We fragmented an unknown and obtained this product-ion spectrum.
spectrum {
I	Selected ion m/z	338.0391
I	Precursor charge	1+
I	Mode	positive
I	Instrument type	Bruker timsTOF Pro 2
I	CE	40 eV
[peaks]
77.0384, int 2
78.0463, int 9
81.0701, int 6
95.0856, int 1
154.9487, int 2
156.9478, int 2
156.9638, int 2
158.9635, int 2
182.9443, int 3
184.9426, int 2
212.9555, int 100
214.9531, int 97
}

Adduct [M+H]+ -> M = 338.0391 - 1.0073 = 337.0318 Da
Allowing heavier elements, C15H16BrNO3 fits at +1.4 ppm (RDBE 8).
My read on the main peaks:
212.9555 C8H6BrO2+, loss of C7H11NO
182.9443 C7H4BrO+, loss of C8H13NO2
81.0701 C6H9+, loss of C9H8BrNO3
78.0463 C6H6+, loss of C9H11BrNO3
Solution: N-[(7-bromo-1,3-dioxaindan-5-yl)methyl]cyclohex-3-ene-1-carboxamide (C15H16BrNO3), SMILES O=C(NCc1cc(Br)c2c(c1)OCO2)C1CC=CCC1.
